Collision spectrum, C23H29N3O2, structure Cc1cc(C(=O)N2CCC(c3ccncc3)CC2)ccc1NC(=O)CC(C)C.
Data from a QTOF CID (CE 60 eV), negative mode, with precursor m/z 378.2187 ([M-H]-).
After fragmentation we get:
Major [>30%]: [294.162]
Moderate [5-30%]: [104.051,106.067,132.045,134.061,159.092,161.072,161.109,189.116,295.161,317.153,334.158]
